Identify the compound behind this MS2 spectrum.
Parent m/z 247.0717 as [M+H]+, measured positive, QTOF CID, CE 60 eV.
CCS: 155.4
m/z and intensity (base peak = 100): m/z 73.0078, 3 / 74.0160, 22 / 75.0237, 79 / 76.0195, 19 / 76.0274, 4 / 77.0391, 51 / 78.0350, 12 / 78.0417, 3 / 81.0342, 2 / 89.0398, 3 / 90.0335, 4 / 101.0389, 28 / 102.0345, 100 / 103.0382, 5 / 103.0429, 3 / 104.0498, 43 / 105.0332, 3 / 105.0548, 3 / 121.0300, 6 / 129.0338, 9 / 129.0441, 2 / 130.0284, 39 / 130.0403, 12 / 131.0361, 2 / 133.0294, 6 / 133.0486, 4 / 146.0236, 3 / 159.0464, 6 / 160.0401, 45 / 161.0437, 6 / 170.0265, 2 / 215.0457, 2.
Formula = C12H10N2O4
Smiles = COC(=O)c1cc(-c2ccc3c(c2)OCO3)[nH]n1
Name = methyl 5-(1,3-dioxaindan-5-yl)-1H-pyrazole-3-carboxylate
